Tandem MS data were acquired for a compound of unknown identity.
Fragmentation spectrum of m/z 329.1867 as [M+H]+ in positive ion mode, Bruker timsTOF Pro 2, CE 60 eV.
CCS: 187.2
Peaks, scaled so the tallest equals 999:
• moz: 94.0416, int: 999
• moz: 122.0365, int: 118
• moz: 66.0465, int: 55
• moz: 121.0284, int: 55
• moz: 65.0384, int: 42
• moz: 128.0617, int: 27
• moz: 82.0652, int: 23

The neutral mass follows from [M+H]+ as 329.1867 - 1.0073 = 328.1794 Da.
Accurate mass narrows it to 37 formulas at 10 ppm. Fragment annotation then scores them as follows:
C12H24N8OS +0.1 ppm, 100%
C19H24N2O3 +2.2 ppm, 100%
C13H25N6O2P +5.4 ppm, 100%
C12H21FN8O2 +6.9 ppm, 100%
C14H22F2N6O -8.8 ppm, 100%
Result: C19H24N2O3 (+2.2 ppm, RDBE 9). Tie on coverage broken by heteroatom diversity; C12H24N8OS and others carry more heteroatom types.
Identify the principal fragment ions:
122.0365 C7H6O2+, loss of C12H19N2O
121.0284 C7H5O2+, loss of C12H20N2O
94.0416 C6H6O+, loss of C13H19N2O2
66.0465 C5H6+, loss of C14H19N2O3
65.0384 C5H5+, loss of C14H20N2O3
The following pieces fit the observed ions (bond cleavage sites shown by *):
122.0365 *Cc1cc(C(*)=O)oc1C
121.0284 *Cc1cc(C(*)=O)oc1C
94.0416 *Oc1ccccc1
Assigned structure CNCC1CCN(C(=O)c2cc(COc3ccccc3)c(C)o2)C1; molecular formula C19H24N2O3.
Alternative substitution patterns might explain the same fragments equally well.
